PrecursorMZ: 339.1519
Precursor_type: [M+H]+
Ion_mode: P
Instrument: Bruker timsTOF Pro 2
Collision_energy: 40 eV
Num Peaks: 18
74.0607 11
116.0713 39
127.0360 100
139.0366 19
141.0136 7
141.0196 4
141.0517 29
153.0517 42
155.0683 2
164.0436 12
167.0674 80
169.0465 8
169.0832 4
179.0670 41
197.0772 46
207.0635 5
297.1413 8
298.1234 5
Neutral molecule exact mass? 338.1442
State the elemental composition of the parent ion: C17H21F2N2O3+
Base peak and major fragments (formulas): 197.0772 C11H11F2O+; 167.0674 C10H9F2+; 127.0360 C7H5F2+
Loss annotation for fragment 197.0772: C6H10N2O2
Assigned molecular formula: C17H20F2N2O3
Name: N-(1-acetylazetidin-3-yl)-4-(2,4-difluorophenyl)oxane-4-carboxamide
Predicted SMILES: CC(=O)N1CC(NC(=O)C2(c3ccc(F)cc3F)CCOCC2)C1
